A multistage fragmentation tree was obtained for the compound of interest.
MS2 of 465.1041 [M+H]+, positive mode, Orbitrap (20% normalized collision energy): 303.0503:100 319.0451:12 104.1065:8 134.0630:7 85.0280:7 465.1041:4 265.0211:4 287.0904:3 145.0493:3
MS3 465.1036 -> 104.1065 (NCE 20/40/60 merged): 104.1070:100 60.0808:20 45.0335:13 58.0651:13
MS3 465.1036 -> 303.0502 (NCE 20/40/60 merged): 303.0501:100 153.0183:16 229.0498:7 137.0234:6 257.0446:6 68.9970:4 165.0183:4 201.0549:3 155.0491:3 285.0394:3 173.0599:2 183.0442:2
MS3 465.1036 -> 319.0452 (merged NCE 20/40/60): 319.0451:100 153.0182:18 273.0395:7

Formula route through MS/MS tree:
C21H21O12+ -(C6H10O5)-> C15H11O7+
Question: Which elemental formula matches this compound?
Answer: C21H20O12
Question: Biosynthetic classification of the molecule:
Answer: Shikimates and Phenylpropanoids; Flavonoids
Question: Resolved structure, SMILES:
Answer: O=c1c(O)c(-c2ccc(OC3OC(CO)C(O)C(O)C3O)c(O)c2)oc2cc(O)cc(O)c12
Question: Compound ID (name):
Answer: Spiraeoside
